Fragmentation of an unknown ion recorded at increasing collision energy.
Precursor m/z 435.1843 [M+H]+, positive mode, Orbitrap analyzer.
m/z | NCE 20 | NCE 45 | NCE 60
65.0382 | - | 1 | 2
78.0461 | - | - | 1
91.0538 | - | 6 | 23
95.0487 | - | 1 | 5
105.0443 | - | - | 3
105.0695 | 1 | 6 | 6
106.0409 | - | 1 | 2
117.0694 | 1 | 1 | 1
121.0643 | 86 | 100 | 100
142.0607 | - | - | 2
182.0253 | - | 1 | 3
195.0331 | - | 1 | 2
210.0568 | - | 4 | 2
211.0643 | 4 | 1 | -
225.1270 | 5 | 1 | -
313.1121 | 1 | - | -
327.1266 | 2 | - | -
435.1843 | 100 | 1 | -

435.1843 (C24H27N4O2S+) is most intense at low collision energy but is overtaken by 121.0643 (C8H9O+) at high collision energy.
1. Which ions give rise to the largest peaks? 121.0643 C8H9O+; 91.0538 C7H7+
2. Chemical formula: C24H26N4O2S
3. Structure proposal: CCn1nc(C)c2nc(SCc3cccc(OC)c3)n(CCc3ccccc3)c(=O)c21
